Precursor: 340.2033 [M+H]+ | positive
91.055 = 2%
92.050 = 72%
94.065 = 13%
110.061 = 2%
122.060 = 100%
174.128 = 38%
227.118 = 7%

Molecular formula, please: C20H25N3O2. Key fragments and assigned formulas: 227.118 C14H15N2O+, 174.128 C12H16N+, 122.060 C7H8NO+, 94.065 C6H8N+, 92.050 C6H6N+. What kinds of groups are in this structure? amide, methoxy, secondary amine, benzene ring, pyridine, piperidine. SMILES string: COc1ncccc1CNC(C(=O)N1CCCCC1)c1ccccc1. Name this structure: 2-{[(2-methoxypyridin-3-yl)methyl]amino}-2-phenyl-1-(piperidin-1-yl)ethan-1-one. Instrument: Bruker timsTOF Pro 2. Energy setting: 40 eV. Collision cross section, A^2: 180.0.
